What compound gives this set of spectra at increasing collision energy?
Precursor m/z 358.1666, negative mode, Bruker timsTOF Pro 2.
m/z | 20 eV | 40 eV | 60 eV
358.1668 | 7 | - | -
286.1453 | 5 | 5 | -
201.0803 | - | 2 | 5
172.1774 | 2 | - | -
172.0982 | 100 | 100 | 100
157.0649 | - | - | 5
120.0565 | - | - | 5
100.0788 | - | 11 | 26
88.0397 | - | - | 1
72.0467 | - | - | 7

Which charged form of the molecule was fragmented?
[M-H]-
Elemental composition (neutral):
C20H25NO5
Assigned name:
3-[2-(5,6-dimethyl-1-benzofuran-3-yl)-N-(oxan-4-yl)acetamido]propanoic acid
Annotated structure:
c1(CC(=O)N(CCC(=O)O)C2CCOCC2)coc2cc(C)c(C)cc12
